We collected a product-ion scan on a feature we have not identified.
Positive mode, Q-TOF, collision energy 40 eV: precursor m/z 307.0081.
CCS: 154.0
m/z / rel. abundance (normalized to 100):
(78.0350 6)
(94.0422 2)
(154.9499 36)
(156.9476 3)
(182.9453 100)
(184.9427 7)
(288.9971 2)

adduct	[M+H]+
neutral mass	306.0004
precursor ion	C13H12BrN2O2+
fragments	182.9453 C7H4BrO+; 154.9499 C6H4Br+; 78.0350 C5H4N+
formula	C13H11BrN2O2
rdbe	9
groups	amide, methoxy, benzene ring, pyridine, aryl bromide
smiles	COc1cccnc1NC(=O)c1ccccc1Br
